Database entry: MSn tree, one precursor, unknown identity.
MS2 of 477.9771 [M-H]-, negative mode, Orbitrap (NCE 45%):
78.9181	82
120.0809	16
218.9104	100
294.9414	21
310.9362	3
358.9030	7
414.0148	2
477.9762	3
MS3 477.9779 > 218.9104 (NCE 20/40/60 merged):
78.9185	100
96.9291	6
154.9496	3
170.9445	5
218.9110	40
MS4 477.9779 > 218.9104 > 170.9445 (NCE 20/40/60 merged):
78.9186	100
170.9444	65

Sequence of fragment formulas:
C20H17BrNO4S2- -(C14H13NO2S)-> C6H4BrO2S- -(OS)-> C6H4BrO-
formula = C20H18BrNO4S2
smiles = Cc1ccc(NS(=O)(=O)c2cccc(S(=O)(=O)c3ccc(Br)cc3)c2)c(C)c1
